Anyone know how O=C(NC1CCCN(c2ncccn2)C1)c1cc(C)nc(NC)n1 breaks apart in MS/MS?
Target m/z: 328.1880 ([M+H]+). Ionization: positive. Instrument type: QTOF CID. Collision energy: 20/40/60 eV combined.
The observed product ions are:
pk 79.030 9
pk 96.056 3
pk 106.041 3
pk 108.056 30
pk 122.072 3
pk 134.072 49
pk 162.103 100
pk 328.189 80
CCS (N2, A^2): 178.7
